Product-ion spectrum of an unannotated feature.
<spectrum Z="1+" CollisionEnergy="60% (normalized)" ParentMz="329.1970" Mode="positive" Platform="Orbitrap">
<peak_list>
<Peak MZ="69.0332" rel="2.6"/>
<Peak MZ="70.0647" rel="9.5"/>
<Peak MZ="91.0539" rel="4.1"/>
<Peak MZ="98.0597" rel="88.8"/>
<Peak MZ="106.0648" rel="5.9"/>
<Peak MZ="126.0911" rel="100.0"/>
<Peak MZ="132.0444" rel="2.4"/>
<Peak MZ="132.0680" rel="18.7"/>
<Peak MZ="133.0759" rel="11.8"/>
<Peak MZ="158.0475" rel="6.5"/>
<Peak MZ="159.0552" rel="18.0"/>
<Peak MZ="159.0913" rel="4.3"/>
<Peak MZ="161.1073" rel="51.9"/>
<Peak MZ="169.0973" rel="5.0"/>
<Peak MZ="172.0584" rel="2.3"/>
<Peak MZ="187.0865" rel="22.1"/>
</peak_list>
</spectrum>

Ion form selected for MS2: [M+H]+
Provide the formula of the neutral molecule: C18H24N4O2
Propose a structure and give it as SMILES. CCn1cc(NC(=O)NCCCN2CCCC2=O)c2ccccc21
